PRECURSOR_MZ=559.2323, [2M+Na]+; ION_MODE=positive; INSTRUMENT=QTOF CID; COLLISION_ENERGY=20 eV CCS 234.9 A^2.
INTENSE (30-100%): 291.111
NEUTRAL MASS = 268.1212
FORMULA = C16H16N2O2
